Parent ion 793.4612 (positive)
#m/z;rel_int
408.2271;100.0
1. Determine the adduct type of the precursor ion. [2M+Na]+
2. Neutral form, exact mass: 385.2365
3. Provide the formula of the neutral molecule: C22H31N3O3
4. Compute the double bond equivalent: 9
5. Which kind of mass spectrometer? Bruker timsTOF Pro 2
6. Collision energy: 20 eV
7. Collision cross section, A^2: 280.6
